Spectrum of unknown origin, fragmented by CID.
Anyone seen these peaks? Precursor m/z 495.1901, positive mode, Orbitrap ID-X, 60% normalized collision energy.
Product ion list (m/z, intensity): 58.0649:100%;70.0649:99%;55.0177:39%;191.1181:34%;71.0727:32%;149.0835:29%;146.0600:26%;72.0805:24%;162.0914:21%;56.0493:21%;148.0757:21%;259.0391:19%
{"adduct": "[M+H]+", "formula": "C25H27ClN6O3", "groups": "amide, methoxy, tertiary amine, aniline nitrogen, benzene ring, piperazine, pyrimidine", "smiles": "C=CC(=O)Nc1cccc(Oc2nc(Nc3ccc(N4CCN(C)CC4)cc3OC)ncc2Cl)c1"}
